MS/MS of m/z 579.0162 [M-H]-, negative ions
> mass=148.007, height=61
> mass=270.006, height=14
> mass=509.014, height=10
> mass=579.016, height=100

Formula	C23H18Cl2F4N2O5S
Fragments	509.014 C22H16Cl2FN2O5S-; 148.007 C4H6NO3S-
Smiles	C(=O)(CS(C)(=O)=O)N1CC2(C1)OCc1cc(C3=NOC(c4cc(Cl)c(F)c(Cl)c4)(C(F)(F)F)C3)ccc12
Name	Sarolaner
Instrument	Orbitrap ID-X
Collision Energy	20% (normalized)
